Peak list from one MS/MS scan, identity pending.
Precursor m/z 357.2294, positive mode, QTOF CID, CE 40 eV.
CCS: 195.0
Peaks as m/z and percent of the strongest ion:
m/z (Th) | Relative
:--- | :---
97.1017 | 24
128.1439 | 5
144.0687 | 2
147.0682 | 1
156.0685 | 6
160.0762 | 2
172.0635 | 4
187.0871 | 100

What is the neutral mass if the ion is [M+H]+? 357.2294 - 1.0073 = 356.2221 Da.
A 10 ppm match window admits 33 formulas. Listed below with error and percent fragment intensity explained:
C20H28N4O2 +2.5 ppm, 100%
C10H26F2N10O2 +3.6 ppm, 90%
C15H29ClN8 +4.9 ppm, 95%
C13H25FN10O +6.8 ppm, 31%
C20H28N4O2 (+2.5 ppm, RDBE 9) gives the best fit to the product ions.
Product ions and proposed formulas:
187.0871 C11H11N2O+, loss of C9H18N2O
172.0635 C10H8N2O+, loss of C10H21N2O
156.0685 C10H8N2+, loss of C10H21N2O2
128.1439 C8H18N+, loss of C12H11N3O2
97.1017 C7H13+, loss of C13H16N4O2
Substructure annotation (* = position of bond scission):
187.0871 *Cc1ccn(-c2ccc(OC)cc2)n1
172.0635 *c1ccn(-c2ccc(OC)cc2)n1
156.0685 *Cc1ccn(-c2ccc(*)cc2)n1
128.1439 *N(C)C1CCC(C)CC1
Taken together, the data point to 3-{[1-(4-methoxyphenyl)-1H-pyrazol-3-yl]methyl}-1-methyl-1-(4-methylcyclohexyl)urea (C20H28N4O2; COc1ccc(-n2ccc(CNC(=O)N(C)C3CCC(C)CC3)n2)cc1).
